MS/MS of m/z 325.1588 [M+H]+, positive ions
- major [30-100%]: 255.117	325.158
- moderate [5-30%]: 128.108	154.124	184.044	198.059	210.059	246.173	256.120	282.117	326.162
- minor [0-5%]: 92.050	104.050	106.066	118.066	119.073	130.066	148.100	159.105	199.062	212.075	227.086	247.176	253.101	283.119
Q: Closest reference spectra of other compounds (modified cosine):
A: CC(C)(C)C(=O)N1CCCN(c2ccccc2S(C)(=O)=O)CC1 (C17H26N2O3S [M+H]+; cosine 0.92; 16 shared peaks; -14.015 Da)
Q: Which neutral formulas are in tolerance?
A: C24H20O (+0.3 ppm), C11H19F3N6O2 (-2.0 ppm), C16H24N2O3S (+2.3 ppm), C17H17FN6 (+5.1 ppm), C13H28N2O3S2 (-8.1 ppm); 39 CHNOPSFCl formulas within 10 ppm
Q: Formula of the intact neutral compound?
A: C16H24N2O3S
Q: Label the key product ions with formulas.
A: 282.117 C14H20NO3S+, 255.117 C12H19N2O2S+, 246.173 C15H22N2O+, 210.059 C10H12NO2S+, 198.059 C9H12NO2S+, 184.044 C8H10NO2S+, 154.124 C9H16NO+, 128.108 C7H14NO+
Q: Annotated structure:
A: CC(C)C(=O)N1CCCN(c2ccccc2S(C)(=O)=O)CC1
Q: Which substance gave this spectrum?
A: 1-[4-(2-methanesulfonylphenyl)-1,4-diazepan-1-yl]-2-methylpropan-1-one
Q: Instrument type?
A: Bruker timsTOF Pro 2
Q: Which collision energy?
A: 20/40/60 eV combined
Q: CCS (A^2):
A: 168.6
